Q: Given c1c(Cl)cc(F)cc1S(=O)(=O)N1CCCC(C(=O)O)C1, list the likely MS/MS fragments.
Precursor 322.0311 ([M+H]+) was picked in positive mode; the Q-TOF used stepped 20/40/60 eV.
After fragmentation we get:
83.073 (3) 108.984 (8) 128.990 (55) 156.997 (12) 192.952 (19) 221.979 (11) 276.026 (100) 304.021 (8)
